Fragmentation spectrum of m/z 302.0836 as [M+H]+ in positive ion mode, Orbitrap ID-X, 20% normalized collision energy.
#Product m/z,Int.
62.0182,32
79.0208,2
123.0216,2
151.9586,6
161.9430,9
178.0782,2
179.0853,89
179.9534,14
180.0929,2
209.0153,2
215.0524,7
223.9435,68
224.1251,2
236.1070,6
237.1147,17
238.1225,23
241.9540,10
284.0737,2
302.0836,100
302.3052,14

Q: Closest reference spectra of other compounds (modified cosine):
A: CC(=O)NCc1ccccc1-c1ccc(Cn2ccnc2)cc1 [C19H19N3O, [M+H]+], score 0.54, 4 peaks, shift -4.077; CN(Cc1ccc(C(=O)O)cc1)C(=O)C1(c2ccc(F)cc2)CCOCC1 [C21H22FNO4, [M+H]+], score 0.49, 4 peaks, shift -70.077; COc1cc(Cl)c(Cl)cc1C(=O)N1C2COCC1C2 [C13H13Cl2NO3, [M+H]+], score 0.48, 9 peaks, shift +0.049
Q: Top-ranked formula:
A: C16H15NO3S
Q: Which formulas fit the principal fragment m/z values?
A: 238.1225 C16H16NO+; 237.1147 C16H15NO+; 236.1070 C16H14NO+; 215.0524 C13H11OS+; 179.0853 C14H11+
Q: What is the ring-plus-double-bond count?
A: 10
Q: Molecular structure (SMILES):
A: O=C(NC)C1c2ccccc2-c2ccccc2CS1(=O)=O
